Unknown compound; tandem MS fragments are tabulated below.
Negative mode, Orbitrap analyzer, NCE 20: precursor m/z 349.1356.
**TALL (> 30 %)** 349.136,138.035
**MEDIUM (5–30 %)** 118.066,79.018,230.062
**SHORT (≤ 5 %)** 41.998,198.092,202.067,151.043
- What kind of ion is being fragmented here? [M-H]-
- What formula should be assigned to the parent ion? C21H18FN2O2-
- Which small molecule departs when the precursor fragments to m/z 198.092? C8H6FNO
- Formula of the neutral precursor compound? C21H19FN2O2
- Anyone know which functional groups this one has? amide; aniline nitrogen; benzene ring; furan; aryl fluoride
- Structure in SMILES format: c1cc(F)cc(C(=O)NCC(c2ccco2)N2CCc3ccccc32)c1
